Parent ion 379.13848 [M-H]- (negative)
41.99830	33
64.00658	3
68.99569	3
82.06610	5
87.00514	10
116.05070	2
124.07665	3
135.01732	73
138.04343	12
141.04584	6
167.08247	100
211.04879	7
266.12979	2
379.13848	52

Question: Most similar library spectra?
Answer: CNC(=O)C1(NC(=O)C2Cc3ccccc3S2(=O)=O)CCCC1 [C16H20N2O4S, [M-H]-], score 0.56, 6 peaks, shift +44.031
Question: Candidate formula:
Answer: C18H19F3N4O2
Question: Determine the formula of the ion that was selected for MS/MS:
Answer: C18H18F3N4O2-
Question: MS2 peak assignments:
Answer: 211.04879 C10H6F3N2-; 167.08247 C8H11N2O2-; 141.04584 C9H5N2-; 138.04343 C6H6N2O2-; 135.01732 C4H2F3N2-; 82.06610 C5H8N-; 68.99569 CF3-; 41.99830 CNO-
Question: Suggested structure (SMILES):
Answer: c1cc(C(=O)NC2(C(=O)NC)CCCC2)cc(-n2nccc2C(F)(F)F)c1
Question: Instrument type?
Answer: Orbitrap ID-X, MSn scans merged into one pseudo-MS2
Question: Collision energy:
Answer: NCE 20/30/40/45/60 merged
